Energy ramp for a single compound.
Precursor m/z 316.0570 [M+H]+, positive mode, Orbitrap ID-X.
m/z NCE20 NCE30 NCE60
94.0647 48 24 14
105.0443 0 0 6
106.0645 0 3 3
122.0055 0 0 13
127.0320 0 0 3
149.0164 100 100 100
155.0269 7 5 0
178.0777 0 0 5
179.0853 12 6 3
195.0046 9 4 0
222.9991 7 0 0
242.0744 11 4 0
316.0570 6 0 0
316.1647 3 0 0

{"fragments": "149.0164 C7H5N2S+; 94.0647 C6H8N+", "formula": "C15H13N3OS2", "smiles": "O=C(CSCc1ccc2nsnc2c1)Nc1ccccc1"}
